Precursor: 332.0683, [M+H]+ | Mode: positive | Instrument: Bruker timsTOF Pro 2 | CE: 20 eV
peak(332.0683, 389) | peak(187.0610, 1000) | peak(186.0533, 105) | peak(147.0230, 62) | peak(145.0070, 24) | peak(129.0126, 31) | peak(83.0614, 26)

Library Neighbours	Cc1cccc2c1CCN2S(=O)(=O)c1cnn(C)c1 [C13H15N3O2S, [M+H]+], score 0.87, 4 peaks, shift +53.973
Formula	C13H12F3N3O2S
Precursor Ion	C13H13F3N3O2S+
Rdbe	8
Smiles	S(=O)(=O)(c1cn(C)cn1)N1CCc2c1cccc2C(F)(F)F
Name	1-[(1-methyl-1H-imidazol-4-yl)sulfonyl]-4-(trifluoromethyl)-2,3-dihydro-1H-indole
